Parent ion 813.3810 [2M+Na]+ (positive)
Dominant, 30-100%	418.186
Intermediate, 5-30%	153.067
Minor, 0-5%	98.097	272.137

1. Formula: C21H25N5O3
2. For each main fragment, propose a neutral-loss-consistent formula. 418.186 C21H25N5NaO3+
3. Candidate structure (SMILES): Cc1noc(CCCC(=O)N2CCCCCC2c2noc(-c3ccccc3)n2)n1
4. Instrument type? Bruker timsTOF Pro 2
5. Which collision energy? 20/40/60 eV combined
6. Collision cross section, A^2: 276.2
